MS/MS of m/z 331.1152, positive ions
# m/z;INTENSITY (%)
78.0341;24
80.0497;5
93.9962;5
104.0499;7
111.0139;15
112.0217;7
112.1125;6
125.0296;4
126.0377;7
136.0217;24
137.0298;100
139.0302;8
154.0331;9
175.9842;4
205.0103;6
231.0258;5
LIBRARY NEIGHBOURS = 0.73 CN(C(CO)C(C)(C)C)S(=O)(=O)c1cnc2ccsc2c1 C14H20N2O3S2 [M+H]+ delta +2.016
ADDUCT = [M+H]+
NEUTRAL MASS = 330.1072
FORMULA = C14H22N2O3S2
FRAGMENTS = 137.0298 C7H7NS+, 136.0217 C7H6NS+, 78.0341 C5H4N+
GROUPS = alcohol; sulfonamide; thioether; pyridine
SMILES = S(=O)(=O)(c1ccc(SCCO)nc1)N(C)C1CCCCC1
NAME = N-cyclohexyl-6-[(2-hydroxyethyl)sulfanyl]-N-methylpyridine-3-sulfonamide
INSTRUMENT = Bruker timsTOF Pro 2
COLLISION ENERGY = 60 eV
CCS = 180.5
